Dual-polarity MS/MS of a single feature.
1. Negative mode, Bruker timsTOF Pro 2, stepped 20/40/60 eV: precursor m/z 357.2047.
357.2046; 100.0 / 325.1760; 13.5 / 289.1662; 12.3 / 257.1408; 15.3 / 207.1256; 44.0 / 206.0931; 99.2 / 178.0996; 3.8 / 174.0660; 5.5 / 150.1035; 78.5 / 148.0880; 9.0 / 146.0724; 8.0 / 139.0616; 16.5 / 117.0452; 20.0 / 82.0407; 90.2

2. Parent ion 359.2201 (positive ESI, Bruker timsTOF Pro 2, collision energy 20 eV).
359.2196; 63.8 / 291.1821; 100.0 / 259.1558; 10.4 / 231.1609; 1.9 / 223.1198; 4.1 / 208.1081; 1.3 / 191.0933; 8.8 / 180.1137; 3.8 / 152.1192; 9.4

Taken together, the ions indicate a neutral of 358.2120 from 357.2047 as [M-H]-, 358.2128 from 359.2201 as [M+H]+.
Question: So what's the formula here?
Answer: C18H26N6O2
Question: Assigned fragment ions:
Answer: from the [M+H]+ precursor, 291.1821 C15H23N4O2+; 259.1558 C14H19N4O+; 223.1198 C10H15N4O2+; 191.0933 C9H11N4O+; 152.1192 C8H14N3+
Question: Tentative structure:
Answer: COC1CC(c2ncc[nH]2)N(CC(=O)Nc2ccnn2C2CCCC2)C1
